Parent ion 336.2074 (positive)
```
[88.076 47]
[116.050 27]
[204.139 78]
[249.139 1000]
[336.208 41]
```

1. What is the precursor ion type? [M+H]+
2. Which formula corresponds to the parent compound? C21H25N3O
3. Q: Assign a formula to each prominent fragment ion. 249.139 C17H17N2+; 204.139 C13H18NO+; 88.076 C4H10NO+
4. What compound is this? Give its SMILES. Cc1cccc(C(CNCc2cccc(C#N)c2)N2CCOCC2)c1
5. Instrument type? Bruker timsTOF Pro 2
6. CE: 20 eV
7. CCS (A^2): 182.8
